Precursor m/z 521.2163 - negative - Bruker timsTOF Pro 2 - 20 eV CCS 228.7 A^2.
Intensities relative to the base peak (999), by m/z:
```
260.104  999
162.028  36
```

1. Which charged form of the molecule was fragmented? [2M-H]-
2. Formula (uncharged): C13H15N3O3
3. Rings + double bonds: 8
